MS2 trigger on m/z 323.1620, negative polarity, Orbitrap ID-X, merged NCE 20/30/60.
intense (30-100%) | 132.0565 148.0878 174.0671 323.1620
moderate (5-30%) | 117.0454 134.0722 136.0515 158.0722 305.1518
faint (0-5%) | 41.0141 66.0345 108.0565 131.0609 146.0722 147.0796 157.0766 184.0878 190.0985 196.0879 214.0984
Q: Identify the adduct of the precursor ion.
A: [M-H]-
Q: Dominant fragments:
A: 174.0671 C9H8N3O-; 148.0878 C8H10N3-; 132.0565 C7H6N3-
Q: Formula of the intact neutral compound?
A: C17H20N6O
Q: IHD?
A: 11
Q: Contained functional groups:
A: aniline nitrogen, nitrile, pyridine
Q: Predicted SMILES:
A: Cc1cc(NCC2CCC(c3nc(C4CC4)n[nH]3)O2)c(C#N)cn1
